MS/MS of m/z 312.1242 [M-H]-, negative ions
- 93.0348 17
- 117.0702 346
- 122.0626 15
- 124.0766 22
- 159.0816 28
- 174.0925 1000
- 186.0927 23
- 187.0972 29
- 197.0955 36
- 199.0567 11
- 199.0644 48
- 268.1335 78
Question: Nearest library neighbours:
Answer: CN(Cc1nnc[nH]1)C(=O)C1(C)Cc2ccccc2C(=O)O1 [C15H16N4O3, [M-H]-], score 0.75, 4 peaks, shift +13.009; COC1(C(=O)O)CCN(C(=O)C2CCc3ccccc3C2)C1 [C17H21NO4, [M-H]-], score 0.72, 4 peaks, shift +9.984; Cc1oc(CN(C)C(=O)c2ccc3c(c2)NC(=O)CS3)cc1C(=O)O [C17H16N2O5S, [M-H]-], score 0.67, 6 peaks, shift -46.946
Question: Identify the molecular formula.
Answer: C18H19NO4
Question: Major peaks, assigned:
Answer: 268.1335 C17H18NO2-; 174.0925 C11H12NO-; 117.0702 C9H9-
Question: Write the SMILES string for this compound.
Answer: Cc1oc(CN(C)C(=O)c2ccc3c(c2)CCC3)cc1C(=O)O
Question: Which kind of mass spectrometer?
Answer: Bruker timsTOF Pro 2
Question: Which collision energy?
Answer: 40 eV
Question: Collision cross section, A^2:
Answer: 203.8
